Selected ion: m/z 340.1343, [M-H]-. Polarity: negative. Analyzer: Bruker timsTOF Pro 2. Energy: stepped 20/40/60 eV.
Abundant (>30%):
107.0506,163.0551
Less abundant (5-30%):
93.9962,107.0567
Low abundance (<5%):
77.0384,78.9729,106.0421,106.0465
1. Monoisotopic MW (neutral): 341.1409
2. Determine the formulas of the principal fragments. 107.0506 C7H7O-, 93.9962 CH4NO2S-
3. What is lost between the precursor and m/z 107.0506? C8H15N3O3S
4. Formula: C15H23N3O4S
5. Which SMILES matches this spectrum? c1cc(OCCNC(=O)N2CCN(S(C)(=O)=O)CC2)ccc1C
